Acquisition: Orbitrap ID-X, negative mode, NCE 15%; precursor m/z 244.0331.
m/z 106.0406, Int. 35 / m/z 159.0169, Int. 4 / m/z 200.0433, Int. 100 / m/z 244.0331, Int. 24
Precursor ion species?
[M-H]-
Q: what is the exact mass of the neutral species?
245.0412
What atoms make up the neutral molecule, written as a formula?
C9H6F3N3O2
What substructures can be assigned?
carboxylic acid, pyrazole, pyrimidine, trifluoromethyl
Resolved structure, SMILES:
c1c(C(=O)O)nc2cc(C)nn2c1C(F)(F)F
What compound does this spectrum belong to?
2-methyl-7-(trifluoromethyl)pyrazolo[1,5-a]pyrimidine-5-carboxylic acid
